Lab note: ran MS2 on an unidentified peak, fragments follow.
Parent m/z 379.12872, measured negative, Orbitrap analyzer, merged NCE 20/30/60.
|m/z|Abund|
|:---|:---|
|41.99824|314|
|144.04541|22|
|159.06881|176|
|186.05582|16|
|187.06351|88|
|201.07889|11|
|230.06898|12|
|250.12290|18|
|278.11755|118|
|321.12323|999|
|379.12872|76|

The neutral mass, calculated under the [M-H]- assumption, is 379.12872 + 1.0073 = 380.1360 Da.
Formula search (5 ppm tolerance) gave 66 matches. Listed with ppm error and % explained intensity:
C15H21N6O4P -0.5 ppm, 100%
C14H17FN8O4 +0.8 ppm, 100%
C21H20N2O5 -3.2 ppm, 100%
Equal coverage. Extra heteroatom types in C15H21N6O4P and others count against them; C21H20N2O5 stands (-3.2 ppm, RDBE 13).
Fragments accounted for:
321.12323 C19H17N2O3-, loss of C2H2O2
278.11755 C18H16NO2-, loss of C3H3NO3
187.06351 C11H9NO2-, loss of C10H10NO3
41.99824 CNO-, loss of C20H19NO4; cyanate
Interpreted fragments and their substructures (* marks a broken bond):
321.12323 *Oc1cccc2c1c(C(=O)C(N)=O)c(CC)n2Cc1ccccc1
278.11755 *Oc1cccc2c1c(C(*)=O)c(CC)n2Cc1ccccc1
Assigned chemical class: Benzene and substituted derivatives / Phenoxyacetic acid derivatives
Compound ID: Varespladib; molecular formula C21H20N2O5; SMILES CCc1c(C(=O)C(N)=O)c2c(OCC(=O)O)cccc2n1Cc1ccccc1
